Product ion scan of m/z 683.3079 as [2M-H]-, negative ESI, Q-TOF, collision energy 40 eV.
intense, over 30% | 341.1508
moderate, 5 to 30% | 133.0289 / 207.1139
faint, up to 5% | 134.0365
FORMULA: C19H22N2O4
SMILES: C1CN(C(=O)c2cc(C)oc2C)CCN1C(=O)Cc1ccccc1O
NAME: 1-[4-(2,5-dimethylfuran-3-carbonyl)piperazin-1-yl]-2-(2-hydroxyphenyl)ethan-1-one
